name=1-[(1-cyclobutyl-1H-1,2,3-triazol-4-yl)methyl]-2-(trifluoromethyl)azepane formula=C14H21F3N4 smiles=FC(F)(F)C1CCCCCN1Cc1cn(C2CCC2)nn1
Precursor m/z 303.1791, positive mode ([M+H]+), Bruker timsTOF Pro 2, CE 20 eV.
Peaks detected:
peak_mz = [79.0548, 81.0704, 108.0814, 136.0874, 303.1795]
I = [5, 3, 100, 5, 26]
Collision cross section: 168.0
